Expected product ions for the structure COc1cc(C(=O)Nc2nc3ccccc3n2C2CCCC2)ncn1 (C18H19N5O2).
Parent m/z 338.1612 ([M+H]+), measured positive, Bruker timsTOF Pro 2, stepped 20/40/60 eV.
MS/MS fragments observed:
strong (>30%): 160.052 270.100 338.163
medium (5-30%): 111.056
weak (<5%): 70.030 132.057 228.114
CCS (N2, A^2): 179.6
